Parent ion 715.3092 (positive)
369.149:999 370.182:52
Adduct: [2M+Na]+
Formula: C18H20F2N4O
Instrument: Bruker timsTOF Pro 2
Collision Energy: 20 eV
Ccs: 258.7
